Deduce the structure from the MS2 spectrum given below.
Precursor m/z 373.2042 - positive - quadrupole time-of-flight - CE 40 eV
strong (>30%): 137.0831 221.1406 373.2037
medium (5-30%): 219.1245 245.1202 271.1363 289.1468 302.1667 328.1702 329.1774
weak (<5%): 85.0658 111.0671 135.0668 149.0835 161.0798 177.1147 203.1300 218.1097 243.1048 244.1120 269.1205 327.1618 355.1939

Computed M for [M+H]+: 373.2042 - 1.0073 = 372.1969
Mass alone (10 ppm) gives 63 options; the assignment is C20H25FN4O2, error +2.1 ppm, RDBE 10.
Consistent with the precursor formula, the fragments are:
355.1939 C20H24FN4O+, loss of water (H2O)
329.1774 C18H22FN4O+, loss of C2H4O
327.1618 C18H20FN4O+, loss of C2H6O
289.1468 C15H18FN4O+, loss of C5H8O
271.1363 C15H16FN4+, loss of C5H10O2
245.1202 C13H14FN4+, loss of C7H12O2
219.1245 C11H15N4O+, loss of C9H11FO
Cleaved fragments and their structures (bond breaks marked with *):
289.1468 *Nc1ccnc(N2CCOC(c3ccc(F)c(C)c3)C2)n1
This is 2-[2-(4-fluoro-3-methylphenyl)morpholin-4-yl]-N-(oxan-3-yl)pyrimidin-4-amine (C20H25FN4O2): Cc1cc(C2CN(c3nccc(NC4CCCOC4)n3)CCO2)ccc1F
Chiral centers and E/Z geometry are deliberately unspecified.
